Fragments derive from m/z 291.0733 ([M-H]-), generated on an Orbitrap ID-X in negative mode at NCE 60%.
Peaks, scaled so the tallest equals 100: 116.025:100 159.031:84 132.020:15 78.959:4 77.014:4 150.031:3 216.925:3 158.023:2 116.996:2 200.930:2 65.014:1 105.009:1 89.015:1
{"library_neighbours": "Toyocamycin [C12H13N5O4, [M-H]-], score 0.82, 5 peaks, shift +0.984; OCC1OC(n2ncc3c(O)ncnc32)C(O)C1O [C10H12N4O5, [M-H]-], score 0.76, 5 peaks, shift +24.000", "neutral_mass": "292.0808", "formula": "C12H12N4O5", "neutral_losses": "C5H8O4 (an anhydropentose) to 159.031", "class": "Pyrrolopyrimidine nucleosides and nucleotides", "groups": "alcohol; nitrile; pyrimidine", "smiles": "N#Cc1cn(C2OC(CO)C(O)C2O)c2nc[nH]c(=O)c12", "name": "Jaspamycin"}
